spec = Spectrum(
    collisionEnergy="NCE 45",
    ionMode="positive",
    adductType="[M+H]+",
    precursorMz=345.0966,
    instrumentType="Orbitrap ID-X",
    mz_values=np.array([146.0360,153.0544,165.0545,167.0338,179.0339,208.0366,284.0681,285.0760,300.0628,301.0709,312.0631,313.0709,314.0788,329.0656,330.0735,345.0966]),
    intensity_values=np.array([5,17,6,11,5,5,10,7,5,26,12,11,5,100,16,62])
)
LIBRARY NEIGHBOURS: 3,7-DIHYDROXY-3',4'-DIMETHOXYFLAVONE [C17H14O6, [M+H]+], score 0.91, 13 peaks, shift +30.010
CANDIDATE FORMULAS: C18H16O7 (-0.8 ppm), C12H17FN6OS2 (+1.1 ppm), C19H17FO3S (+3.1 ppm), C17H19F3S2 (+3.8 ppm), C11H22ClFN4OS2 (-4.2 ppm); 50 CHNOPSFCl formulas within 5 ppm
FORMULA: C18H16O7
PRECURSOR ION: C18H17O7+
CLASS: Flavonoids
NP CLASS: Shikimates and Phenylpropanoids / Flavonoids / Flavonols
SMILES: COc1cc(O)c2c(=O)c(O)c(-c3ccc(OC)c(OC)c3)oc2c1
NAME: Quercetin 3',4',7-trimethyl ether
REPORTED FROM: Dasiphora fruticosa
